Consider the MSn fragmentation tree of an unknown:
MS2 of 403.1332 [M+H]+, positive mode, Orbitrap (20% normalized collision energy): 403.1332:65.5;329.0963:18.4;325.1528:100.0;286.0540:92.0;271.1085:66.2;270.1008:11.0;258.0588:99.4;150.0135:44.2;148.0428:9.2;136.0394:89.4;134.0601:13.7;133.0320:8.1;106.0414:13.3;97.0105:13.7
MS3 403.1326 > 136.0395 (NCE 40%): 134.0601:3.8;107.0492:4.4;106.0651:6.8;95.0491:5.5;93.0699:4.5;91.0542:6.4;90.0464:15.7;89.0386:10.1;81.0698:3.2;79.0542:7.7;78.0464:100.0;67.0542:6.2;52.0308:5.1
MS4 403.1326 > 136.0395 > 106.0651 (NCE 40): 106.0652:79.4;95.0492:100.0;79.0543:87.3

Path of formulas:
C20H23N2O5S+ -(C13H17NO3S)-> C7H6NO2+
FORMULA: C20H22N2O5S
SMILES: CCOC(=O)C1CSC(Cc2ccc(OCc3ccc([N+](=O)[O-])cc3)cc2)N1
